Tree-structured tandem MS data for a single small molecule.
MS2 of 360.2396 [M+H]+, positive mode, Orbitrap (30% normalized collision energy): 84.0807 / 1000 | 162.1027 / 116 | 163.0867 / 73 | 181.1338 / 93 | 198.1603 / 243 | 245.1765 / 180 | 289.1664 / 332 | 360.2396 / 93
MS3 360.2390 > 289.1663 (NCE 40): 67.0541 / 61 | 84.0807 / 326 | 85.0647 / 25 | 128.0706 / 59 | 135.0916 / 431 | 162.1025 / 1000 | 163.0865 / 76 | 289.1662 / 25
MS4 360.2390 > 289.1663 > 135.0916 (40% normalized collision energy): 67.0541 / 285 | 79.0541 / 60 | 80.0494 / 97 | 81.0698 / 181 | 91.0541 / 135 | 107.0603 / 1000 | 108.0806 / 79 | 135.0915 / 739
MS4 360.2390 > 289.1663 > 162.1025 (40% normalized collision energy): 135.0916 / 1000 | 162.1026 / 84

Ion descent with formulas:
C19H30N5O2+ -(C4H9N)-> C15H21N4O2+ -(C7H10N2O2)-> C8H11N2+
C19H30N5O2+ -(C4H9N)-> C15H21N4O2+ -(C6H9NO2)-> C9H12N3+
1. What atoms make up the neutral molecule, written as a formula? C19H29N5O2
2. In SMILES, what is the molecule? O=C(Cc1n[nH]c2c1CCCC2)NC1CCCN(C(=O)N2CCCC2)C1
